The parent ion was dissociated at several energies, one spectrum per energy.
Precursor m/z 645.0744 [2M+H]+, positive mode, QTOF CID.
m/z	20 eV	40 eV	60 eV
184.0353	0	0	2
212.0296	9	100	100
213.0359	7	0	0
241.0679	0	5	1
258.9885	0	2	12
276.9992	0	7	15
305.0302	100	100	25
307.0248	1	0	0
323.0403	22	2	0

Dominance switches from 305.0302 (C15H13O3S2+) to 212.0296 (C13H8OS+) across the collision energy range.
1. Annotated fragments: 323.0403 C15H15O4S2+, 305.0302 C15H13O3S2+, 276.9992 C13H9O3S2+, 258.9885 C13H7O2S2+, 212.0296 C13H8OS+
2. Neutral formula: C15H14O4S2
3. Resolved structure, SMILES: CCS(=O)(=O)c1ccc(Sc2ccccc2C(=O)O)cc1
